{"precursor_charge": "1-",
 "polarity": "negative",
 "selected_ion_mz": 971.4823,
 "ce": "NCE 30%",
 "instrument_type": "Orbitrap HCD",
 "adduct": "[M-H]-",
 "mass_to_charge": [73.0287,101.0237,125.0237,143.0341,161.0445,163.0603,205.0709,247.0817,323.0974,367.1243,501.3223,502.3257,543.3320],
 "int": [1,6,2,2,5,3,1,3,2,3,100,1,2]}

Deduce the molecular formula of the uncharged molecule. C48H76O20. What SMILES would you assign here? C=C(C)C1CCC2(C(=O)OC3OC(COC4OC(CO)C(OC5OC(C)C(O)C(O)C5O)C(O)C4O)C(O)C(O)C3O)CCC3(C)C(CC(O)C4C5(C)C(CC(=O)O)OC(C)(C)C5CCC43C)C12. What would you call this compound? Isochiisanoside.
